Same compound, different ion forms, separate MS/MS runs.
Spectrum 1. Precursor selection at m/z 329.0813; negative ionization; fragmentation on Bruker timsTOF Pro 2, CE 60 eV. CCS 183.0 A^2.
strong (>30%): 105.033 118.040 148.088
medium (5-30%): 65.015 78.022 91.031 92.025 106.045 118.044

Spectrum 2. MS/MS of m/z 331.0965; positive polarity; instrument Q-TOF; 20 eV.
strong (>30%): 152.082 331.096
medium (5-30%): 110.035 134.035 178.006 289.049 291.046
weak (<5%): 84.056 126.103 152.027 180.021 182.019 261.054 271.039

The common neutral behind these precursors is 330.0886 from 329.0813 as [M-H]-; 330.0892 from 331.0965 as [M+H]+.
Formula	C16H15ClN4O2
Fragments	from the [M-H]- precursor, 118.040 C6H4N3-, 92.025 C4H2N3-, 91.031 C5H3N2-, 78.022 C4H2N2-, 65.015 C3HN2-
Smiles	CCCn1nccc1NC(=O)c1cc(-c2cccc(Cl)c2)no1
